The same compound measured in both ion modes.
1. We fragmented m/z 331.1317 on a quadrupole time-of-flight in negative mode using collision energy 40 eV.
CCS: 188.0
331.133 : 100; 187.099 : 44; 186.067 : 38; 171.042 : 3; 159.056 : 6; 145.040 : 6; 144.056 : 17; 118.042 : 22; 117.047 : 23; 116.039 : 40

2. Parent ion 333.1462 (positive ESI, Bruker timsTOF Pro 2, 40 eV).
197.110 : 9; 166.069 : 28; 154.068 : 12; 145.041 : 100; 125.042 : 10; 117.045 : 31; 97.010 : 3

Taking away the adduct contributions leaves 332.1390 from 331.1317 as [M-H]-; 332.1389 from 333.1462 as [M+H]+.
1. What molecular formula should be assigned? C18H16N6O
2. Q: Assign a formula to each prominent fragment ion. from the [M+H]+ precursor, 145.041 C8H5N2O+, 117.045 C7H5N2+
3. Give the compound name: 6-[4-(1H-1,3-benzodiazole-5-carbonyl)piperazin-1-yl]pyridine-3-carbonitrile
4. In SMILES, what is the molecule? N#Cc1ccc(N2CCN(C(=O)c3ccc4[nH]cnc4c3)CC2)nc1
